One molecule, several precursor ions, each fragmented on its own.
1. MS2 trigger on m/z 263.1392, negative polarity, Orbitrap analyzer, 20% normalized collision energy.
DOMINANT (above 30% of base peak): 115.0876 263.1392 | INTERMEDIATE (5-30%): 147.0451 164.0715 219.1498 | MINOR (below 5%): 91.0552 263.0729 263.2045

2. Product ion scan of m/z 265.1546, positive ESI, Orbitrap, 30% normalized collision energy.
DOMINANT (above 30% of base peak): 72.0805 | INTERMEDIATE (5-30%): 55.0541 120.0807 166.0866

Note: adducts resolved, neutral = 264.1465 from 263.1392 as [M-H]-; 264.1473 from 265.1546 as [M+H]+.
Question: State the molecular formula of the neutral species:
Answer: C14H20N2O3
Question: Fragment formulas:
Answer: from the [M-H]- precursor, 219.1498 C13H19N2O-; 164.0715 C9H10NO2-; 147.0451 C9H7O2-; 115.0876 C5H11N2O-
Question: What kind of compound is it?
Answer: Carboxylic acids and derivatives / Amino acids, peptides, and analogues
Question: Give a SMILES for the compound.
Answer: CC(C)C(N)C(=O)NC(Cc1ccccc1)C(=O)O
Question: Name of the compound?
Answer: H-val-phe-oh
